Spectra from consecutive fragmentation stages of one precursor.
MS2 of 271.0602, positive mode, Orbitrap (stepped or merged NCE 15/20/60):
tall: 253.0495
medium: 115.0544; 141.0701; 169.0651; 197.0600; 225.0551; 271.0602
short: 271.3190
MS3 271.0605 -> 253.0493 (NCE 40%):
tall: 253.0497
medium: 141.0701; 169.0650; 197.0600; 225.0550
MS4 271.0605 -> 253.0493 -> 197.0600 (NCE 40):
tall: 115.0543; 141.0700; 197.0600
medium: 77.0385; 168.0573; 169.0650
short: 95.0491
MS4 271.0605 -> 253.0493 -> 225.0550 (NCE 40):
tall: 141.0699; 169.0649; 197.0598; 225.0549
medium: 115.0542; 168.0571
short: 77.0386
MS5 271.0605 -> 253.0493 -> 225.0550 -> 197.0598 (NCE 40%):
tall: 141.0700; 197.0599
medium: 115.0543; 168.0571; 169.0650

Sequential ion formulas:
C15H11O5+ -(H2O)-> C15H9O4+ -(C2O2)-> C13H9O2+
C15H11O5+ -(H2O)-> C15H9O4+ -(CO)-> C14H9O3+ -(CO)-> C13H9O2+
{"adduct": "[M+H]+", "formula": "C15H10O5", "class": "Organoheterocyclic compounds / Benzoxepines", "name": "Alternaphenol B", "smiles": "Cc1cc(O)c2c(=O)c3c(O)cccc3c(=O)oc2c1"}
